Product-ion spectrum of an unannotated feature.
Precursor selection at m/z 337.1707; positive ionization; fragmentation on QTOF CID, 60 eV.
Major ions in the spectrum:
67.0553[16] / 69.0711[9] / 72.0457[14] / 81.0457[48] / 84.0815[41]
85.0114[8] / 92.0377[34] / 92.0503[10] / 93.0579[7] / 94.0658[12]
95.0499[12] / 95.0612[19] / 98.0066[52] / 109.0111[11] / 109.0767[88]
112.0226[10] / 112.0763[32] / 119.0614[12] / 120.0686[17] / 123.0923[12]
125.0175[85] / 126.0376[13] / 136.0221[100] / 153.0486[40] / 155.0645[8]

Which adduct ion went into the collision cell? [M+H]+
Neutral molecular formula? C16H24N4O2S
Resolved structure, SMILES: CCn1cc(C2CSCCN2C(=O)C2CCCCC(=O)N2)cn1
What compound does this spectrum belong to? 7-[3-(1-ethyl-1H-pyrazol-4-yl)thiomorpholine-4-carbonyl]azepan-2-one
